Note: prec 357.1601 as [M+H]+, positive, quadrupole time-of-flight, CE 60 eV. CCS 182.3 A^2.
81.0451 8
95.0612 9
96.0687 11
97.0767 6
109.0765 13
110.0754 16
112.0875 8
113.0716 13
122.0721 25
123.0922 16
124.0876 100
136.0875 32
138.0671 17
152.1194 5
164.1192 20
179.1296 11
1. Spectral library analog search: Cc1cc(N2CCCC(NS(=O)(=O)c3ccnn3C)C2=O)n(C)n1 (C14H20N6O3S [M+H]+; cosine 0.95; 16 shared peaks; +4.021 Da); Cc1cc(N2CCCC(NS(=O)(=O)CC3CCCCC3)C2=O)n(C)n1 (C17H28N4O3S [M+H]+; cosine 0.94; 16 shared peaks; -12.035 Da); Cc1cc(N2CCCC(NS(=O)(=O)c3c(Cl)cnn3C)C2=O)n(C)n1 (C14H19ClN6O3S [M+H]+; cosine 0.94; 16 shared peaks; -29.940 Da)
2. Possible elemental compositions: C15H24N4O4S (+2.8 ppm), C13H27ClFN4O2P (-4.5 ppm), C10H22F2N8O2S (-7.4 ppm); 67 CHNOPSFCl formulas within 10 ppm
3. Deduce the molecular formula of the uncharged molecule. C15H24N4O4S
4. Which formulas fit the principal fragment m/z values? 164.1192 C9H14N3+; 138.0671 C6H8N3O+; 136.0875 C7H10N3+; 124.0876 C6H10N3+; 123.0922 C7H11N2+; 122.0721 C6H8N3+; 113.0716 C5H9N2O+; 109.0765 C6H9N2+
5. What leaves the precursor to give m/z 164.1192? C6H11NO4S
6. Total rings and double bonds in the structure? 6
7. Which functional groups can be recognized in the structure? lactam; sulfonamide; pyrazole
8. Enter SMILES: Cc1cc(N2CCCC(NS(=O)(=O)CC3CCOC3)C2=O)n(C)n1
